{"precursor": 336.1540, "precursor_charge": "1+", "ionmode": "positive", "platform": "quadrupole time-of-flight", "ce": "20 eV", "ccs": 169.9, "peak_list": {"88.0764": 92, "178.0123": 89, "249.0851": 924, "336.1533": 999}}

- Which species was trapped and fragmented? [M+H]+
- Neutral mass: 335.1457
- Formula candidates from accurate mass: C12H25F3NO4P (-1.8 ppm), C14H20F3N3O3 (+3.1 ppm), C14H23F2N3O2S (-3.5 ppm), C8H21F3N7O2P (+6.2 ppm); 45 CHNOPSFCl formulas within 10 ppm
- Suggest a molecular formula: C14H20F3N3O3
- Label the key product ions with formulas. 249.0851 C10H12F3N2O2+, 178.0123 C6H3F3NO2+, 88.0764 C4H10NO+
- Which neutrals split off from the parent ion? C4H9NO (morpholine) to 249.0851
- Structure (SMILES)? C(C)(C)(CNC(=O)c1c(C)noc1C(F)(F)F)N1CCOCC1
